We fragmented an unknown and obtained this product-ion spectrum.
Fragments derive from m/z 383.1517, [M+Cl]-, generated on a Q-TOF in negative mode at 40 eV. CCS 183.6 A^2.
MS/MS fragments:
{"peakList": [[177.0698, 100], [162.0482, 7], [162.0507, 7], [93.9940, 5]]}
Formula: C14H28N4O4S
Smiles: CC(CN1CCOCC1)NC(=O)N1CCCC(NS(C)(=O)=O)C1
Name: 3-methanesulfonamido-N-[1-(morpholin-4-yl)propan-2-yl]piperidine-1-carboxamide
